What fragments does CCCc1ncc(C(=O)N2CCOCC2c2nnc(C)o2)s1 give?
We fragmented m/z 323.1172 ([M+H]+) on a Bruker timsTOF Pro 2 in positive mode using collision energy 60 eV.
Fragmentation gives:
83.9907 13 C3H2NS+
87.0266 4
126.0013 4 C5H4NOS+
126.0374 100 C6H8NS+
154.0200 4 C6H6N2OS+
154.0325 4 C7H8NOS+
167.9991 7 C6H4N2O2S+
183.0589 4 C8H11N2OS+
